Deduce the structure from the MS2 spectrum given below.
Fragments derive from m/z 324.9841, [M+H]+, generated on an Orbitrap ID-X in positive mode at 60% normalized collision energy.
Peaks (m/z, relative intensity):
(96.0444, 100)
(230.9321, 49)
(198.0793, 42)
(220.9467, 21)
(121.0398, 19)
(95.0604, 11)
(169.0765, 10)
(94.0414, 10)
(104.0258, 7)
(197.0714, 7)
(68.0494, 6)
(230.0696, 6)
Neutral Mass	323.9760
Precursor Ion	C12H10IN2O+
Fragments	198.0793 C12H10N2O+; 197.0714 C12H9N2O+; 169.0765 C11H9N2+; 121.0398 C6H5N2O+; 104.0258 C7H4O+; 95.0604 C5H7N2+
Neutral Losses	I (an iodine radical) to 198.0793; HI (hydrogen iodide) to 197.0714
Formula	C12H9IN2O
Rdbe	9
Groups	amide, benzene ring, pyridine
Smiles	O=C(Nc1cccnc1)c1cccc(I)c1
Name	3-iodo-N-(pyridin-3-yl)benzamide
